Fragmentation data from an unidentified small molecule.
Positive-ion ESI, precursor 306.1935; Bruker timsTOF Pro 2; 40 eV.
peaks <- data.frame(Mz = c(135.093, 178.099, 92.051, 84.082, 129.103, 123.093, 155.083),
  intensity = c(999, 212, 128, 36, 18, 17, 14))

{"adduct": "[M+H]+", "formula": "C15H23N5O2", "smiles": "CN(C)c1ncccc1CNC(=O)NC1CCCCNC1=O", "name": "3-{[2-(dimethylamino)pyridin-3-yl]methyl}-1-(2-oxoazepan-3-yl)urea"}
